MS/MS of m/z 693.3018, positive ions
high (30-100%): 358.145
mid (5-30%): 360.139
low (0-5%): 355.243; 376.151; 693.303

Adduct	[2M+Na]+
Formula	C18H25NO3S
Precursor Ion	C36H50N2NaO6S2+
Instrument	Bruker timsTOF Pro 2
Collision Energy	20 eV
Ccs	272.4
